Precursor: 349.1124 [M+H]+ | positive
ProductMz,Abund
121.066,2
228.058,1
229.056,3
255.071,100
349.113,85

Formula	C19H16N4OS
Rdbe	14
Smiles	c1ccc(OCCSc2ncnc3c2cnn3-c2ccccc2)cc1
Instrument	Bruker timsTOF Pro 2
Collision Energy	20 eV
Ccs	184.0
